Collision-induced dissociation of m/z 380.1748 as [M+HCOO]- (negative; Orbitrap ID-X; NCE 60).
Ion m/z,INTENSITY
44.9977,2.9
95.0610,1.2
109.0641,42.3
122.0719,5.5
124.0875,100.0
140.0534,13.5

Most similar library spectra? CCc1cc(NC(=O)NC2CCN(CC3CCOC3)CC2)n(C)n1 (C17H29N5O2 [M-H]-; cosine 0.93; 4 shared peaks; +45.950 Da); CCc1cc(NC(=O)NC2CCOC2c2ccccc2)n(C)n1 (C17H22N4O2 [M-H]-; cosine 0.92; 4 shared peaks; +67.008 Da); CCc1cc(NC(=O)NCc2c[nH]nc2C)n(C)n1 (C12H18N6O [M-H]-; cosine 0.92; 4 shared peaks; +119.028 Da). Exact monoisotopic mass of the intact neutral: 335.1780. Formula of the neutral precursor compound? C16H25N5OS. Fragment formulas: 140.0534 C7H10NS-; 124.0875 C6H10N3-; 109.0641 C5H7N3-. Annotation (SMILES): CCc1cc(NC(=O)NC(C)c2nc(C(C)(C)C)cs2)n(C)n1.
